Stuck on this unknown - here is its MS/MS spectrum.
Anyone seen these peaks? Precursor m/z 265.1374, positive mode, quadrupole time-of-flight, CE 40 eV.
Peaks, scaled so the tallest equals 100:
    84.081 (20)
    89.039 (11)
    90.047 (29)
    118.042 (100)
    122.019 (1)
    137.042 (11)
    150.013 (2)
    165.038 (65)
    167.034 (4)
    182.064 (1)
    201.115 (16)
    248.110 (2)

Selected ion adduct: [M+H]+. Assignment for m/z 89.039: C7H5+. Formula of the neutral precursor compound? C14H20N2OS. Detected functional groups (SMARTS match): amide, primary amine, thioether, benzene ring, pyrrolidine. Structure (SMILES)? CSCc1ccc(C(=O)N2CCCC2CN)cc1.
